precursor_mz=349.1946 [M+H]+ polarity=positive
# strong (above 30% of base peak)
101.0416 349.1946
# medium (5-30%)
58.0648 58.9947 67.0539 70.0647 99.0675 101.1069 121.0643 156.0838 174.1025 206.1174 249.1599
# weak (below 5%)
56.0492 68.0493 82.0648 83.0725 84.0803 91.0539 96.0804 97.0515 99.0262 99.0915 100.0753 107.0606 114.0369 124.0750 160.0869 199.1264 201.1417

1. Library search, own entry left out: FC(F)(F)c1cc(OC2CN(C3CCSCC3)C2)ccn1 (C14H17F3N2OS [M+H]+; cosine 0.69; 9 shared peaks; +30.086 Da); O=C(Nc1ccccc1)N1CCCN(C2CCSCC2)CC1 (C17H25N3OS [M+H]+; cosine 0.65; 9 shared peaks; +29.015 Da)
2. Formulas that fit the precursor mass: C13H27F3N2O5 (+0.3 ppm), C19H28N2O2S (+0.5 ppm), C19H25F5 (-0.9 ppm), C11H24N8O5 (+1.0 ppm); 21 CHNOPSFCl formulas within 5 ppm
3. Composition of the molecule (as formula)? C19H28N2O2S
4. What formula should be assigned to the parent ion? C19H29N2O2S+
5. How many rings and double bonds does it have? 7
6. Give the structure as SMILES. Cc1ccccc1OCC(=O)N1CCCN(C2CCSCC2)CC1
7. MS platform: Orbitrap ID-X
8. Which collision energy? stepped or merged NCE 20/45/60
